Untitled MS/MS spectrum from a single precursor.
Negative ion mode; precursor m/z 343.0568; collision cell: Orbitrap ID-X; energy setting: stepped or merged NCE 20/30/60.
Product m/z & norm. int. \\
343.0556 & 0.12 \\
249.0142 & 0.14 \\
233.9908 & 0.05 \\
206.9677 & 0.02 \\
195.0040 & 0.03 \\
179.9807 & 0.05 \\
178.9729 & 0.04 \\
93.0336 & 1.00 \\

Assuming [M-H]-, subtracting the adduct gives 343.0568 + 1.0073 = 344.0641 Da for the neutral.
Accurate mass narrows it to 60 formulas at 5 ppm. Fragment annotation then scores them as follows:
C12H17ClN6S2 -1.1 ppm, 100%
C11H13ClN6O5 +1.4 ppm, 100%
C17H16N2O2S2 -3.6 ppm, 100%
The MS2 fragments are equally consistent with C17H16N2O2S2 and with C12H17ClN6S2; C17H16N2O2S2 is the formula (-3.6 ppm, RDBE 11).
What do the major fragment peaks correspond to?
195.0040 C8H7N2S2-, loss of C9H8O2
179.9807 C7H4N2S2-, loss of C10H11O2
178.9729 C7H3N2S2-, loss of C10H12O2
93.0336 C6H5O-, loss of C11H10N2OS2
Correct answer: CSc1ccc2nc(NC(=O)CCOc3ccccc3)sc2c1 with formula C17H16N2O2S2
